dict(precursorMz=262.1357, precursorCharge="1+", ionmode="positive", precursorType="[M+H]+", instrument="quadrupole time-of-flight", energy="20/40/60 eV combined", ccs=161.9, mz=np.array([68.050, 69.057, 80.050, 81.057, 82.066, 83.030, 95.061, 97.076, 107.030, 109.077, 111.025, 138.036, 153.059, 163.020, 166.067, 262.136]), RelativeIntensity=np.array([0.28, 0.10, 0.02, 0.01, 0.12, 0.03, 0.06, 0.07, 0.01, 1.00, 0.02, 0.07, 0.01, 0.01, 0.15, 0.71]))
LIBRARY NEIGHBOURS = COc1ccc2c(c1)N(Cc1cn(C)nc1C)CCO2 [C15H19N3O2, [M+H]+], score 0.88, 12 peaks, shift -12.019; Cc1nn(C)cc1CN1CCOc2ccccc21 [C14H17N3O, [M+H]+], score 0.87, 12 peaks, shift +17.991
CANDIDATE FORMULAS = C6H18ClF2N7 (+1.5 ppm), C14H16FN3O (+2.6 ppm), C12H21FNO2P (-3.7 ppm); 12 CHNOPSFCl formulas within 10 ppm
FORMULA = C14H16FN3O
SMILES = Cc1nn(C)cc1CN1CCOc2cc(F)ccc21
